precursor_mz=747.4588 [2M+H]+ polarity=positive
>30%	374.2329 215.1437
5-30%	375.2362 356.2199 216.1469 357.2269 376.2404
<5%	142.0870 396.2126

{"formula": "C22H31NO4", "fragments": "374.2329 C22H32NO4+, 356.2199 C22H30NO3+, 215.1437 C15H19O+", "smiles": "CC1(C)CCC(C)(C)c2cc(C(=O)NCC3(C(=O)O)CCOCC3)ccc21", "instrument": "Bruker timsTOF Pro 2", "collision_energy": "stepped 20/40/60 eV", "ccs": "284.2"}
